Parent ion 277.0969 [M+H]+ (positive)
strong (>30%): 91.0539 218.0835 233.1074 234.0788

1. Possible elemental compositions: C7H10F2N8O2 (+0.5 ppm), C17H12N2O2 (-0.9 ppm), C8H14FN6O2P (-1.3 ppm), C11H17ClF4O (-2.8 ppm); 18 CHNOPSFCl formulas within 5 ppm
2. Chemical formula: C17H12N2O2
3. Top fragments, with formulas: 234.0788 C15H10N2O+, 233.1074 C16H13N2+, 218.0835 C15H10N2+
4. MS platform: Orbitrap ID-X
5. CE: 60% (normalized)
